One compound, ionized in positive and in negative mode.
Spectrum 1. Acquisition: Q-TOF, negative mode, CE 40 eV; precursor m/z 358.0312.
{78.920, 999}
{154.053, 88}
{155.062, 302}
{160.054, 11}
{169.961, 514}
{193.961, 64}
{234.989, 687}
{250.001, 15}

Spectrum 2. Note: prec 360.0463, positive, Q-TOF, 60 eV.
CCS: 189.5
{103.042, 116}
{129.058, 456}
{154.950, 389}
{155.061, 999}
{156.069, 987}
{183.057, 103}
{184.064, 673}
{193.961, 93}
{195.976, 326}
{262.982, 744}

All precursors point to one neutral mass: 359.0385 from 358.0312 as [M-H]-; 359.0390 from 360.0463 as [M+H]+.
Q: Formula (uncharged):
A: C15H14BrN5O
Q: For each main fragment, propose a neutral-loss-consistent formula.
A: from the [M-H]- precursor, 234.989 C10H8BrN2-, 155.062 C10H7N2-, 154.053 C10H6N2-, 78.920 Br-
Q: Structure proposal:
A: Cc1c(C(=O)Nc2cnn(C)c2)cnn1-c1cccc(Br)c1
